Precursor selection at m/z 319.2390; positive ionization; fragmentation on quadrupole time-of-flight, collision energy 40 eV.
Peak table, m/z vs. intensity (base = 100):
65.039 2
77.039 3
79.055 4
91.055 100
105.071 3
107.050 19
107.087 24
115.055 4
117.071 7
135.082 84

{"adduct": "[M+H]+", "formula": "C19H30N2O2", "smiles": "CCOc1ccccc1CN(C)CC(=O)NCC1CCCCC1"}
